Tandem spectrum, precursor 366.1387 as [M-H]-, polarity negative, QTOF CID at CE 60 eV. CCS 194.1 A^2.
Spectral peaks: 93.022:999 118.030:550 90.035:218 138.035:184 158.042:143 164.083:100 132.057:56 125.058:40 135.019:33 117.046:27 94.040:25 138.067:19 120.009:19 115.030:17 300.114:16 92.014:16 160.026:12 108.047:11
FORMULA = C16H19F2N5O3
SMILES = COCc1nc2n(n1)CC(NC(=O)c1ccnc(OCC(F)F)c1)CC2
